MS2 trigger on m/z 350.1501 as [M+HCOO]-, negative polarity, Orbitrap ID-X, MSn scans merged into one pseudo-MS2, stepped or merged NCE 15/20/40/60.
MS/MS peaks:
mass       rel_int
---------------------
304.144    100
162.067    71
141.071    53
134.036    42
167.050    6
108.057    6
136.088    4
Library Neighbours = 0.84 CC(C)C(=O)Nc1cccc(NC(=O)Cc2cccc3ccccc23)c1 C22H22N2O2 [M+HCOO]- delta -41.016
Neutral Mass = 305.1528
Candidate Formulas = C12H16FN9 (+2.1 ppm), C19H19N3O (-3.0 ppm), C13H24ClF4N (-4.7 ppm), C12H24N3O4P (+4.8 ppm); 11 CHNOPSFCl formulas within 5 ppm
Formula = C19H19N3O
Fragments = 304.144 C19H18N3O-, 167.050 C12H7O-, 162.067 C8H8N3O-, 141.071 C11H9-, 134.036 C6H4N3O-
Groups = amide, benzene ring, pyrazole
Name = CDK5 inhibitor 20-223
Smiles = N(C(=O)Cc1ccc2ccccc2c1)c1cc(C2CCC2)[nH]n1
